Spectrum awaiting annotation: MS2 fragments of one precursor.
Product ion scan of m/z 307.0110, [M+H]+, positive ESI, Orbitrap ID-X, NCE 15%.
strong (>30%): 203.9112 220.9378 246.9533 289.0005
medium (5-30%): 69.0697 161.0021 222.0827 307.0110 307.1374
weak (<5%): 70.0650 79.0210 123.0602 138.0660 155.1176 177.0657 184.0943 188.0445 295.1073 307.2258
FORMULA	C10H15BrN2O2S
SMILES	Cc1nsc(Br)c1C(=O)NC(C)CC(C)O
